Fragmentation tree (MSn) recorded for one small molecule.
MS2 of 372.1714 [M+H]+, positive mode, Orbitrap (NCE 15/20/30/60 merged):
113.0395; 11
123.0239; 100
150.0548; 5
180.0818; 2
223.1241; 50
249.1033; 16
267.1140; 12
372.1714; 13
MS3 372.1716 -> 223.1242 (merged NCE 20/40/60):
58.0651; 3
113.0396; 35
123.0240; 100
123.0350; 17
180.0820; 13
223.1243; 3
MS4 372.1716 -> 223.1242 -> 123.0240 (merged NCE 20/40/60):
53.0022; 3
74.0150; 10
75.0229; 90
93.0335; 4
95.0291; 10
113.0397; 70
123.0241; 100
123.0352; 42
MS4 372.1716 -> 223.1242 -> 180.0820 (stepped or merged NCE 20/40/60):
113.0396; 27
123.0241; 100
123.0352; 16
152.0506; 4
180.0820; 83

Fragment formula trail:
C20H23FN3O3+ -(C8H7NO2)-> C12H16FN2O+ -(C5H12N2)-> C7H4FO+
C20H23FN3O3+ -(C8H7NO2)-> C12H16FN2O+ -(C2H5N)-> C10H11FNO+
- What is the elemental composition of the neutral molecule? C20H22FN3O3
- SMILES: COc1ccccc1NC(=O)N1CCCN(C(=O)c2cccc(F)c2)CC1
